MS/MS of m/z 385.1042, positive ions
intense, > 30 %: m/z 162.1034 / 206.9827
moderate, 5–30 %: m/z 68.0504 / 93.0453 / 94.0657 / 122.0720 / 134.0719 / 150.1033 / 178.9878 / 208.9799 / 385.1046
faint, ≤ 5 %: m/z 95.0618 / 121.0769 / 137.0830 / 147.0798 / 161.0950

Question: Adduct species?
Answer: [M+H]+
Question: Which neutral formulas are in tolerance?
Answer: C17H16ClF3N4O (+1.2 ppm), C12H21F5N2O2S2 (+1.2 ppm), C14H17ClF4N4O2 (-1.8 ppm), C18H17N4O4P (-4.7 ppm), C14H26Cl2F3O2P (-7.9 ppm); 176 CHNOPSFCl formulas within 10 ppm
Question: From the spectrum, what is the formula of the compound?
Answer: C17H16ClF3N4O
Question: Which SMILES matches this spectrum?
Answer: O=C(NCc1nnc(C2CC2)n1C1CC1)c1cc(Cl)cc(C(F)(F)F)c1
Question: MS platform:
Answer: Bruker timsTOF Pro 2
Question: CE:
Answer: 40 eV
Question: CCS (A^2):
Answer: 192.5
